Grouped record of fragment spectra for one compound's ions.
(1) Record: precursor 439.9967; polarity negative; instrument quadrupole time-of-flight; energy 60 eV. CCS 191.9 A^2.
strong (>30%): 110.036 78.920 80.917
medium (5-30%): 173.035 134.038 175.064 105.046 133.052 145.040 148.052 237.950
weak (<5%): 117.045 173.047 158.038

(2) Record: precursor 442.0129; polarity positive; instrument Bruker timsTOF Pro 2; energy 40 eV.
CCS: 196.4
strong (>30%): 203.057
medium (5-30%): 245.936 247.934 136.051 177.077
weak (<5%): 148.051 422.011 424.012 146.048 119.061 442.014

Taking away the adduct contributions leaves 441.0040 from 439.9967 as [M-H]-, 441.0056 from 442.0129 as [M+H]+.
{"formula": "C16H11BrF3N5O2", "fragments": "from the [M-H]- precursor, 237.950 C7H4BrF3N-, 173.047 C8H5N4O-, 133.052 C6H5N4-, 78.920 Br-", "smiles": "Cc1c(C(=O)Nc2ccc(Br)c(C(F)(F)F)c2)cnn1-c1ccc(=O)[nH]n1"}
